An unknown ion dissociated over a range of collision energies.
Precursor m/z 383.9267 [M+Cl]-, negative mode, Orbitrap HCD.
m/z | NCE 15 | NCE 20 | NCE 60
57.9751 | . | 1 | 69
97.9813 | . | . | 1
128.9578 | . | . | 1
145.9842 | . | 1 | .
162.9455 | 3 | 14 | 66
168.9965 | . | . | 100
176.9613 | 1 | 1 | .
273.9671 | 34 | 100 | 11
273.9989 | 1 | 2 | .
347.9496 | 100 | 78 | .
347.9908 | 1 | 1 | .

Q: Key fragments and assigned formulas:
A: 347.9496 C11H8ClFN3OS3-, 57.9751 CNS-
Q: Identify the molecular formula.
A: C11H9ClFN3OS3
Q: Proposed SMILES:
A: CSc1nsc(SCC(=O)Nc2ccc(F)c(Cl)c2)n1
Q: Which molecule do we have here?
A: N-(3-chloro-4-fluorophenyl)-2-{[3-(methylsulfanyl)-1,2,4-thiadiazol-5-yl]sulfanyl}acetamide
